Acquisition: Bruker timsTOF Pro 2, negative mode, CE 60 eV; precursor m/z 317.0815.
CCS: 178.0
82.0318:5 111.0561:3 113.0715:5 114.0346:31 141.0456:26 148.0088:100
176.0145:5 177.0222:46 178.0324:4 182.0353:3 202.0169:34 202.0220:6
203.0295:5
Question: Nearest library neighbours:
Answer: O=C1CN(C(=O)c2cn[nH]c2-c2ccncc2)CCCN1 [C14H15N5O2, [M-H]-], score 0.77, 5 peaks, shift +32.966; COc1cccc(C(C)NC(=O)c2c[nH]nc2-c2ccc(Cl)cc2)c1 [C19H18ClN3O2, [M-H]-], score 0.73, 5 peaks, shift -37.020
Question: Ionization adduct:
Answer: [M-H]-
Question: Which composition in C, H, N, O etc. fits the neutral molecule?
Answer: C15H15ClN4O2
Question: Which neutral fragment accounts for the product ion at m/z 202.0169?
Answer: C5H9NO2
Question: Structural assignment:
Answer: O=C1CCC(CNC(=O)c2c[nH]nc2-c2cccc(Cl)c2)N1
